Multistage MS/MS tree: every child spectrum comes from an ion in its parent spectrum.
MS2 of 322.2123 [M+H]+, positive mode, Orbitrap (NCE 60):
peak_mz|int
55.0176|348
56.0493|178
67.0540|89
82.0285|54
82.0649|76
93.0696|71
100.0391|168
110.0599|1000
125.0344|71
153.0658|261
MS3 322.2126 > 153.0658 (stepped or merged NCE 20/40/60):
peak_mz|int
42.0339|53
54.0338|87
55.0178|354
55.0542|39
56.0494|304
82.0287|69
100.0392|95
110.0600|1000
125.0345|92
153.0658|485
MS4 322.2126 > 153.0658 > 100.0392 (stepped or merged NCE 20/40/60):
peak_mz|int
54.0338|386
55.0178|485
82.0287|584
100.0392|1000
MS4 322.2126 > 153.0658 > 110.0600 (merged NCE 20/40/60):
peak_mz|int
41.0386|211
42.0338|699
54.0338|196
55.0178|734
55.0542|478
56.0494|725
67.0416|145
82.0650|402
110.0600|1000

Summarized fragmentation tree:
C17H28N3O3+ -(C10H19NO)-> C7H9N2O2+ -(C3H3N)-> C4H6NO2+
C17H28N3O3+ -(C10H19NO)-> C7H9N2O2+ -(CHNO)-> C6H8NO+
Q: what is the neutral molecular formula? C17H27N3O3. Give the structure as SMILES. CCn1cc(CNC(=O)CCCC2CCCCC2)c(=O)[nH]c1=O.
